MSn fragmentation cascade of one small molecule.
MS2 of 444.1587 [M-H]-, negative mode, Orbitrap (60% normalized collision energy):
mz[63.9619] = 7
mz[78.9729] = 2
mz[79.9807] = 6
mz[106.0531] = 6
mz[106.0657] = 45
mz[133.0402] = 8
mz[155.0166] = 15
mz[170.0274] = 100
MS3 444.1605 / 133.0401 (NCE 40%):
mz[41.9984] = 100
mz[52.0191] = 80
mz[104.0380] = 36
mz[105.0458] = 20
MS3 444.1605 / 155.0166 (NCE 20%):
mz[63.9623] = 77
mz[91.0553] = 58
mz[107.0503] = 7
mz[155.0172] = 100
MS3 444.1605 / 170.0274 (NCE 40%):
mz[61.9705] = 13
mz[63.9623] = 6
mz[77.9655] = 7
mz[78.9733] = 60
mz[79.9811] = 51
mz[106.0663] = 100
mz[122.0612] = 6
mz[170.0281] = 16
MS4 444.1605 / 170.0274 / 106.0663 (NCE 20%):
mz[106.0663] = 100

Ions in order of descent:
C22H26N3O5S-, minus C15H21NO4S gives C7H5N2O-
C22H26N3O5S-, minus C15H19N3O3 gives C7H7O2S-
C22H26N3O5S-, minus C15H18N2O3 gives C7H8NO2S-, minus O2S gives C7H8N-
Question: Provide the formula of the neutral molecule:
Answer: C22H27N3O5S
Question: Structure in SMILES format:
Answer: CCOC(=O)Nc1ccc(NC(=O)C2CCN(S(=O)(=O)c3ccc(C)cc3)CC2)cc1
